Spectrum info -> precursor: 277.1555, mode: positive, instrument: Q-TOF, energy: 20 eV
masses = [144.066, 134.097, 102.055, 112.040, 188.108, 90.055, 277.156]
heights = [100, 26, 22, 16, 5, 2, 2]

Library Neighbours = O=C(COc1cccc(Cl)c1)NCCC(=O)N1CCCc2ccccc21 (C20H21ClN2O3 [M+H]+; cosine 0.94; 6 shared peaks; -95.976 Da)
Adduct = [M+H]+
Formula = C15H20N2O3
Precursor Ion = C15H21N2O3+
Fragments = 188.108 C12H14NO+; 144.066 C6H10NO3+; 134.097 C9H12N+; 112.040 C5H6NO2+; 102.055 C4H8NO2+
Smiles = C(CC(=O)N1CCCc2ccccc21)NC(=O)COC
Name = 2-methoxy-N-[3-oxo-3-(1,2,3,4-tetrahydroquinolin-1-yl)propyl]acetamide
